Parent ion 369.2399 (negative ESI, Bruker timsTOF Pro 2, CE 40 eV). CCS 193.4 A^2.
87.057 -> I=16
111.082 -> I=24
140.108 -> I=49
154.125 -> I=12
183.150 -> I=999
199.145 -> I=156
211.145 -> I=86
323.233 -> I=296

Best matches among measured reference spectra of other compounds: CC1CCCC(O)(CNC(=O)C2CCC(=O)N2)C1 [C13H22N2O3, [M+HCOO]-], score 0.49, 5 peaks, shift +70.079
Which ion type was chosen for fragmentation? [M+HCOO]-
Candidate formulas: C11H32N8OS (-0.9 ppm), C18H32N2O3 (+1.2 ppm), C11H29FN8O2 (+6.0 ppm), C18H32F4 (-7.1 ppm), C14H28N8O (+9.5 ppm); 13 CHNOPSFCl formulas within 10 ppm
So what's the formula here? C18H32N2O3
Which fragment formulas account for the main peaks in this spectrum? 323.233 C18H31N2O3-; 211.145 C11H19N2O2-; 199.145 C10H19N2O2-; 183.150 C10H19N2O-; 140.108 C8H14NO-
Anyone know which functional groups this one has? amide; alcohol
Predicted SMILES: CC1CCC(O)(C(=O)NCCNC(=O)CC2CCCCC2)CC1
